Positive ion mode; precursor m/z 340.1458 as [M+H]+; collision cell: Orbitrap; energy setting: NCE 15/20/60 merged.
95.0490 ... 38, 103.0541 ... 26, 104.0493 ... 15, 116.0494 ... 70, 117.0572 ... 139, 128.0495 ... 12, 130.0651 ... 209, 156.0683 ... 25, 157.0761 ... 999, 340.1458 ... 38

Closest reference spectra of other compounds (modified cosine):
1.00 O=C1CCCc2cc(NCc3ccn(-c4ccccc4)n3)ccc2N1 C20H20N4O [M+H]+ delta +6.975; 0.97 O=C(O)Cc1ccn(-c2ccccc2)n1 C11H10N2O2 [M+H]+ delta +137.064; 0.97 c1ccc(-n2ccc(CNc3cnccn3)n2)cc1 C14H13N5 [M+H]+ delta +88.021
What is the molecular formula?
C19H18FN3O2
Connectivity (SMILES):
COc1cccc(C(=O)N(C)Cc2ccn(-c3ccccc3)n2)c1F
